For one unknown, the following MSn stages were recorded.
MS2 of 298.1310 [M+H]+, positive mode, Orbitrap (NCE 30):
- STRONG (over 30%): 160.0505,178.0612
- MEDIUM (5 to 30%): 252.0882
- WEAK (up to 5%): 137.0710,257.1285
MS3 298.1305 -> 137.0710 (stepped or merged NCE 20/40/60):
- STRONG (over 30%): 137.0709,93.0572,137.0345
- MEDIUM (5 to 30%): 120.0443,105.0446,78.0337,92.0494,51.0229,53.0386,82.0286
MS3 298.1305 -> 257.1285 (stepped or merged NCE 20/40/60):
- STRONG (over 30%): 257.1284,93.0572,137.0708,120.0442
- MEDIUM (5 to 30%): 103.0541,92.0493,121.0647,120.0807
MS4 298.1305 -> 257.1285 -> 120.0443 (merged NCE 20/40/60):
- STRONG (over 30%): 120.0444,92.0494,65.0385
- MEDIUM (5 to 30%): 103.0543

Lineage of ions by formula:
C15H16N5O2+ -(C8H7N3O)-> C7H9N2O+
C15H16N5O2+ -(C2HO)-> C13H15N5O+ -(C6H9N4)-> C7H6NO+
{"formula": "C15H15N5O2", "smiles": "CCOc1ncccc1NC(=O)c1cnn2ccc(C)nc12"}
